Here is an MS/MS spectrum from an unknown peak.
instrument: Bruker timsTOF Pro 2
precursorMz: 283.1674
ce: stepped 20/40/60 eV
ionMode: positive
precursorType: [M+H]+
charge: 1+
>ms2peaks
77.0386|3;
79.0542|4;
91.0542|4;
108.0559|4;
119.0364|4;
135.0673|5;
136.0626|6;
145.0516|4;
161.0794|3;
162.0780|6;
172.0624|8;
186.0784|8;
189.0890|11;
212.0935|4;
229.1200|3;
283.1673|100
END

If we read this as [M+H]+, the neutral should be 283.1674 - 1.0073 = 282.1601 Da.
Of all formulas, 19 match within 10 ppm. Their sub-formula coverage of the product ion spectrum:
C12H27FN2S2 +0.5 ppm, 34%
C12H19FN6O -1.1 ppm, 47%
C15H18N6 +2.9 ppm, 96%
C12H22N6S -9.0 ppm, 47%
Of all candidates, C15H18N6 explains the product ions best (+2.9 ppm, RDBE 10).
Assign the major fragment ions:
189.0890 C8H9N6+, loss of C7H10
186.0784 C9H8N5+, loss of C6H11N
172.0624 C8H6N5+, loss of C7H13N
162.0780 C7H8N5+, loss of C8H11N
135.0673 C6H7N4+, loss of C9H12N2
Answer: C15H18N6, Nc1c(N2CC3CC=CCC3C2)ncnc1-n1cccn1
